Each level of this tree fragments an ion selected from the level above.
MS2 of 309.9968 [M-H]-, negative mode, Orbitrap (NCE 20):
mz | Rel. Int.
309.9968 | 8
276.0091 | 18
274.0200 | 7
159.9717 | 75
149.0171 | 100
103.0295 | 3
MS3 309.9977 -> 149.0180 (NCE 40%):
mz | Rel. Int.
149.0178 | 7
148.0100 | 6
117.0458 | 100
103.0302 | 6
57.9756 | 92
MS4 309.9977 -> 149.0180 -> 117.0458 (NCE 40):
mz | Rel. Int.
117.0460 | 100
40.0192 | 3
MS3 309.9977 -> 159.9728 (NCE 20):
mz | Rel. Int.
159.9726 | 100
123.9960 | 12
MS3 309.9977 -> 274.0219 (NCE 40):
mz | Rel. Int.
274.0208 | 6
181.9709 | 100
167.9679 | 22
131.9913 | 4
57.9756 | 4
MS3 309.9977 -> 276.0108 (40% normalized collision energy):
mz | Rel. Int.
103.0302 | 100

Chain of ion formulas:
C13H10Cl2N3S- -(C6H5Cl2N)-> C7H5N2S- -(S)-> C7H5N2-
C13H10Cl2N3S- -(C7H6N2S)-> C6H4Cl2N-
C13H10Cl2N3S- -(ClH)-> C13H9ClN3S-
C13H10Cl2N3S- -(H2S)-> C13H8Cl2N3-
{"formula": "C13H11Cl2N3S", "smiles": "S=C(NCc1ccncc1)Nc1ccc(Cl)cc1Cl", "name": "1-(2,4-dichlorophenyl)-3-(pyridin-4-ylmethyl)thiourea"}
